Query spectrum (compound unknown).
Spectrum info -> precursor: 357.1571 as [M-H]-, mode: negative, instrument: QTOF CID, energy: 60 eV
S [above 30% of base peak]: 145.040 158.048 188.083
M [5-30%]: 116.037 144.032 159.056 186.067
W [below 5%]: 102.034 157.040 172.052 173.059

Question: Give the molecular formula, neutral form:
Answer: C18H22N4O4
Question: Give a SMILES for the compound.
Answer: COCCN1CC(C(=O)N(C)Cc2nc3ccccc3c(=O)[nH]2)CC1=O
